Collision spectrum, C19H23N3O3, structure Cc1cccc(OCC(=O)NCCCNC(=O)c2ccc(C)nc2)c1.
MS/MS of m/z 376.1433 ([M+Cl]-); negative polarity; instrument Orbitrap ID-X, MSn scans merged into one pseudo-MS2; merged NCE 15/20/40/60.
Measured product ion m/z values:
dominant [> 30 %] at m/z 376.1436.
intermediate [5–30 %] at m/z 136.0404 175.0334 282.1612 [C17H20N3O-] 340.1672 [C19H22N3O3-].
minor [≤ 5 %] at m/z 66.0096 98.0611 [C5H8NO-] 200.0285 318.0567.
